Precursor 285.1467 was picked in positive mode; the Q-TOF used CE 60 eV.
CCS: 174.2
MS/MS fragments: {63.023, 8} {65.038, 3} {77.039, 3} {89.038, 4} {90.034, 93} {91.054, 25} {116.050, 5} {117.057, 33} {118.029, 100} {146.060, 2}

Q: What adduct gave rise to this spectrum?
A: [M+H]+
Q: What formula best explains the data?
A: C14H16N6O
Q: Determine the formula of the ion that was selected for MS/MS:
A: C14H17N6O+
Q: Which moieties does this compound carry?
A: amide, benzene ring, pyrazole
Q: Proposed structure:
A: CCn1nnc2cc(C(=O)Nc3cc(C)nn3C)ccc21
Q: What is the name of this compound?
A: N-(1,3-dimethyl-1H-pyrazol-5-yl)-1-ethyl-1H-1,2,3-benzotriazole-5-carboxamide
